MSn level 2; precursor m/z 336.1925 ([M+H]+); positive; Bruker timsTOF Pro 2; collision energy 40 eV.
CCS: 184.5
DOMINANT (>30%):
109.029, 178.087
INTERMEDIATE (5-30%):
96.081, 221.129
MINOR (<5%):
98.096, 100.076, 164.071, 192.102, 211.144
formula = C17H25N3O4
name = 2-methyl-N-{1-[2-(morpholin-4-yl)-2-oxoethyl]piperidin-4-yl}furan-3-carboxamide
smiles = Cc1occc1C(=O)NC1CCN(CC(=O)N2CCOCC2)CC1
